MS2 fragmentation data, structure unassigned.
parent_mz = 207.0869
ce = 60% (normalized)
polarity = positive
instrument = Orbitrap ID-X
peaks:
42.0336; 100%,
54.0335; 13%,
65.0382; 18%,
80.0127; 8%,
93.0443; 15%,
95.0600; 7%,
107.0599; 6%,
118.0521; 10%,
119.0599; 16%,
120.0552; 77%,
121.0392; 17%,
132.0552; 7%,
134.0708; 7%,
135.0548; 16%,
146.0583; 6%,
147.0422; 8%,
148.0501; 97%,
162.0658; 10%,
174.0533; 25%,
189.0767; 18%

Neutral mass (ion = [M+H]+): 207.0869 - 1.0073 = 206.0796 Da.
3 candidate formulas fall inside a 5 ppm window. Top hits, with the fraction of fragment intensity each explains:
C9H18OS2 -1.4 ppm, 0%
C8H14O6 +2.8 ppm, 0%
C9H10N4O2 -3.6 ppm, 100%
m/z 93.0443 fits C9H10N4O2 (as C5H5N2+) and rules out C8H14O6.
Given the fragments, C9H10N4O2 is the most plausible formula (-3.6 ppm; RDBE 7).
Peak-by-peak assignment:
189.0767 C9H9N4O+, loss of water (H2O)
174.0533 C8H6N4O+, loss of CH5O
146.0583 C7H6N4+, loss of C2H5O2
132.0552 C7H6N3+, loss of C2H5NO2
93.0443 C5H5N2+, loss of C4H6N2O2
Substructure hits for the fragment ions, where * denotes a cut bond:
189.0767 *C(=O)c1cn(C)nc1-c1cnn(C)c1
Final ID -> c1(C(=O)O)cn(C)nc1-c1cnn(C)c1 | C9H10N4O2
